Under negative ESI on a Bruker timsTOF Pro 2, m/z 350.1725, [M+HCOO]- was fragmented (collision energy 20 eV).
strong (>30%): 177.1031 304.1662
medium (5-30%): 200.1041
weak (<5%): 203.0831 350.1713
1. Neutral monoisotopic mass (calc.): 305.1739
2. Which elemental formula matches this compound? C16H23N3O3
3. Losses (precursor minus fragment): CH2O2 (formic acid from the adduct) to 304.1662
4. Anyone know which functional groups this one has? amide; urea; benzene ring
5. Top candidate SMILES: O=C(CNC(=O)NCC1CCCO1)NCCc1ccccc1
